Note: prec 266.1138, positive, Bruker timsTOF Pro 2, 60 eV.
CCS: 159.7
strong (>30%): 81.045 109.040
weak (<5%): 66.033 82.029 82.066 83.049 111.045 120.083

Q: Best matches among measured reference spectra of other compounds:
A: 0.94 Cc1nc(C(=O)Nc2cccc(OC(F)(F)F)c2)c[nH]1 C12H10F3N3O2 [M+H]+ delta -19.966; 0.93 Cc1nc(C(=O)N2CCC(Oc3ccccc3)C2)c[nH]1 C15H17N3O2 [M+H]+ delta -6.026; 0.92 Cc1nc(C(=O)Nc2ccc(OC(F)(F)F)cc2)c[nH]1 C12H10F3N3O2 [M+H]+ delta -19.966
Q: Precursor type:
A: [M+H]+
Q: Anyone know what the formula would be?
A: C12H15N3O4
Q: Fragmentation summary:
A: 109.040 C5H5N2O+; 82.029 C4H4NO+; 81.045 C4H5N2+
Q: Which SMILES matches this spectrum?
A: Cc1nc(C(=O)N2CC3COCC3(C(=O)O)C2)c[nH]1
